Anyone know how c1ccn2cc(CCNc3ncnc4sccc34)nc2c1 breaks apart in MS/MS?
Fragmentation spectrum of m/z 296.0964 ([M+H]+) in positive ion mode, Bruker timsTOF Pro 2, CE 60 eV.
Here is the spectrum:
(145.077 100); (78.035 40); (79.042 10); (118.063 9); (117.058 9); (119.061 6); (91.055 4); (144.068 4); (135.002 4); (132.069 3); (143.061 2); (131.061 2); (105.046 2)
Ion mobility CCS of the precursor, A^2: 166.3
